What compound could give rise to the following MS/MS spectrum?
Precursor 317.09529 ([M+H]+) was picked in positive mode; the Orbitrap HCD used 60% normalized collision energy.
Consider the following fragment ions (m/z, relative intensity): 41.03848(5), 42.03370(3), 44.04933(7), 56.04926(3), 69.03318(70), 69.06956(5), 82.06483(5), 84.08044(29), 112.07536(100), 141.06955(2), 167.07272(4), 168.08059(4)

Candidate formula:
C16H16N2O3S
Which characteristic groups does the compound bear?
lactam; aniline nitrogen; sulfonamide; benzene ring
Molecular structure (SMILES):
O=C1CCCN1CCN1c2cccc3cccc(c23)S1(=O)=O
